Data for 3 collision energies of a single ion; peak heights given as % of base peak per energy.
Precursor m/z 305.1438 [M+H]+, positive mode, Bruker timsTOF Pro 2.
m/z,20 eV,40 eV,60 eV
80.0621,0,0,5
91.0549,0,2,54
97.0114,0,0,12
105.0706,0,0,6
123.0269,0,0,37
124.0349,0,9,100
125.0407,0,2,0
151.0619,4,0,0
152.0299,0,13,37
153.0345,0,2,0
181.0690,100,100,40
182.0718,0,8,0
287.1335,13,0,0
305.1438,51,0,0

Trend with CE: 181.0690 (C10H13OS+) dominant early, 124.0349 (C7H8S+) dominant late.
Note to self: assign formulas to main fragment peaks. 287.1335 C15H19N4S+, 181.0690 C10H13OS+, 124.0349 C7H8S+, 123.0269 C7H7S+. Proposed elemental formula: C15H20N4OS. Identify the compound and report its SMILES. CCCc1sc(C(=O)NCc2nccc(N)n2)cc1CC.
